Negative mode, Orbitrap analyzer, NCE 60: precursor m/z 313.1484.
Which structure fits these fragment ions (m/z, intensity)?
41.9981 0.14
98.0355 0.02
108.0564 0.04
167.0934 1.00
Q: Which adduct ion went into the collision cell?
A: [M-H]-
Q: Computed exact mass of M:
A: 314.1554
Q: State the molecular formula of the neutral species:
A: C14H20F2N4O2
Q: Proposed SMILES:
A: O=C(C1CCC(F)(F)CC1)N1CCCC(c2nc(=O)[nH][nH]2)C1
